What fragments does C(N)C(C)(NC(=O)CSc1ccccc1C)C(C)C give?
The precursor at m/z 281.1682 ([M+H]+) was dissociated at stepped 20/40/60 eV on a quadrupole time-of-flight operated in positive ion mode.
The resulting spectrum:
above 30% of base peak: m/z 100.113 [C6H14N+], 137.042 [C8H9S+], 149.042 [C9H9S+], 166.069, 182.064 [C9H12NOS+], 194.064, 264.143 [C15H22NOS+]
5-30%: m/z 83.087 [C6H11+], 91.055 [C7H7+], 93.070 [C7H9+], 134.019 [C8H6S+], 165.037 [C9H9OS+], 281.169 [C15H25N2OS+]
below 5%: m/z 105.071
Collision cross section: 164.6
